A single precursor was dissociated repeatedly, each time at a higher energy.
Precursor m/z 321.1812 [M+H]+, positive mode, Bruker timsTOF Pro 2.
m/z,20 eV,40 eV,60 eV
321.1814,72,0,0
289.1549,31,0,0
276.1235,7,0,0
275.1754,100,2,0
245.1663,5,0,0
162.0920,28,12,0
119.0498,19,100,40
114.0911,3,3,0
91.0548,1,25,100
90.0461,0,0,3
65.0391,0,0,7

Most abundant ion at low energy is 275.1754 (C16H23N2O2+); at high energy it is 91.0548 (C7H7+).
FORMULA	C17H24N2O4
SMILES	COCC1(C(=O)O)CCCN1Cc1cccc(C(=O)N(C)C)c1
